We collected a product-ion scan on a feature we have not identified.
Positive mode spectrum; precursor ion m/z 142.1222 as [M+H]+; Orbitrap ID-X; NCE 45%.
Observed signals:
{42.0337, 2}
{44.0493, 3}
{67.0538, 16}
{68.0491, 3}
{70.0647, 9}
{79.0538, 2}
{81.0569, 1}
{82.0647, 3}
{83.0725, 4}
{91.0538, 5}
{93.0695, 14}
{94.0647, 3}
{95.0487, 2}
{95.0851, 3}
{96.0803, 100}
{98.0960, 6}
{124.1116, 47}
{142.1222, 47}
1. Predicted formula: C8H15NO
2. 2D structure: C1C(O)CC2CCC1N2C
3. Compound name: Tropine
